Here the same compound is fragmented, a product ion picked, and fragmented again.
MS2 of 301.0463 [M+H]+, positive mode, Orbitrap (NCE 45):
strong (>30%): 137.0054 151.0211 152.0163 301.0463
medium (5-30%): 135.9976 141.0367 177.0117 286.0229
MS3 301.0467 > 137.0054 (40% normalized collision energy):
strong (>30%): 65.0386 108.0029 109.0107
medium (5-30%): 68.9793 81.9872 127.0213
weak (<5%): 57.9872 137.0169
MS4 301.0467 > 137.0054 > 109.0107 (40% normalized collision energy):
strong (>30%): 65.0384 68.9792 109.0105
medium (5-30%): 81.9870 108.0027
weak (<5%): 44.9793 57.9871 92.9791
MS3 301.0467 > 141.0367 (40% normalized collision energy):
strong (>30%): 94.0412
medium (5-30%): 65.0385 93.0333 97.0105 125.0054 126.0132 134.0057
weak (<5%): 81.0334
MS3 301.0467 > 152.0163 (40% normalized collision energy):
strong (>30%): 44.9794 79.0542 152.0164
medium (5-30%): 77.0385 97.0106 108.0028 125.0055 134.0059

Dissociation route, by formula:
C15H13N2OS2+ -(C8H8N2S)-> C7H5OS+ -(CO)-> C6H5S+
C15H13N2OS2+ -(C8H7NS)-> C7H6NOS+
{"formula": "C15H12N2OS2", "smiles": "c1(SC)cccc(C(=O)Nc2ccc3scnc3c2)c1"}
